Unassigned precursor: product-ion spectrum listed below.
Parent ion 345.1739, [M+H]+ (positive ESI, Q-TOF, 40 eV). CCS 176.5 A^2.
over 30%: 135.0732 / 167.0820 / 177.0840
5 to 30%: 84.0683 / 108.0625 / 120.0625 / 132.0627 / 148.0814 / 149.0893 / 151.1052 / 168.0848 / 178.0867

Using [M+H]+, the arithmetic 345.1739 - 1.0073 gives 344.1666 Da for M.
formula_candidates=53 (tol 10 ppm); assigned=C15H22F2N4O3; error=+1.8 ppm; rdbe=6
Interpreting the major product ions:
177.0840 C7H11F2N2O+, loss of C8H12N2O2
167.0820 C8H11N2O2+, loss of C7H12F2N2O
151.1052 C6H13F2N2+, loss of C9H10N2O3
149.0893 C6H11F2N2+, loss of C9H12N2O3
148.0814 C6H10F2N2+, loss of C9H13N2O3
135.0732 C5H9F2N2+, loss of C10H14N2O3
120.0625 C5H8F2N+, loss of C10H15N3O3
108.0625 C4H8F2N+, loss of C11H15N3O3
84.0683 C4H8N2+, loss of C11H15F2N2O3
Assign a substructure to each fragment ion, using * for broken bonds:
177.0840 *C(=O)N1CCN(CC(F)F)CC1
167.0820 *C(=O)Nc1cc(C(C)(C)C)on1
151.1052 *N1CCN(CC(F)F)CC1
149.0893 *N1CCN(CC(F)F)CC1
Answer: C15H22F2N4O3, CC(C)(C)c1cc(NC(=O)C(=O)N2CCN(CC(F)F)CC2)no1
